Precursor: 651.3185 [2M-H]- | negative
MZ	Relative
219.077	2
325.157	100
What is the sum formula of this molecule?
C19H22N2O3
Present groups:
amide; alcohol; benzene ring; pyridine; piperidine
Chemical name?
4-{4-hydroxy-4-[(3-methylphenyl)methyl]piperidine-1-carbonyl}-1,2-dihydropyridin-2-one
Give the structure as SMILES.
N1(C(=O)c2cc[nH]c(=O)c2)CCC(O)(Cc2cccc(C)c2)CC1
Instrument:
Bruker timsTOF Pro 2
Which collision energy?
20 eV
CCS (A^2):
254.3
